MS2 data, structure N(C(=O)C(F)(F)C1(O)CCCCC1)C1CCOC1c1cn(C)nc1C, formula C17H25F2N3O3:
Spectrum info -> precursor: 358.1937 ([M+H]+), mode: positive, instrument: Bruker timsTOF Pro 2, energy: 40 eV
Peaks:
97.0761, 100
109.0762, 51
111.0608, 44
131.0672, 85
137.0712, 58
139.0558, 86
147.0923, 62
165.1024, 58
168.0824, 39
176.1081, 27
190.0969, 25
196.0772, 34
196.1134, 49
204.1031, 24
224.1086, 78
244.1150, 67
